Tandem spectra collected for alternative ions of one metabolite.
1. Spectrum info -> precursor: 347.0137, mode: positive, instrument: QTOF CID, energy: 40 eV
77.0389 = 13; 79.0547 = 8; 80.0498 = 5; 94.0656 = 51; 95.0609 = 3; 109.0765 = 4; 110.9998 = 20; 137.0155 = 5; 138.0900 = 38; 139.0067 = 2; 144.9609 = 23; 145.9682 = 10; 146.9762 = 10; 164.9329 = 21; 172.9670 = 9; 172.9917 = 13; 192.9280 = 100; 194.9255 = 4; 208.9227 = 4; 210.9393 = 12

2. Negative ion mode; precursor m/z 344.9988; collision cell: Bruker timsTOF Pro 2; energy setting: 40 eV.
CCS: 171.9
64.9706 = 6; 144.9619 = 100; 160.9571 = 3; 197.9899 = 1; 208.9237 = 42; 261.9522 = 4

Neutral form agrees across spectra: 346.0064 from 347.0137 as [M+H]+; 346.0061 from 344.9988 as [M-H]-.
{"formula": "C12H12Cl2N4O2S", "fragments": "from the [M-H]- precursor, 208.9237 C6H3Cl2O2S-; 144.9619 C6H3Cl2-; 64.9706 HO2S-", "smiles": "CC(c1nnnn1C1CC1)S(=O)(=O)c1ccc(Cl)c(Cl)c1"}
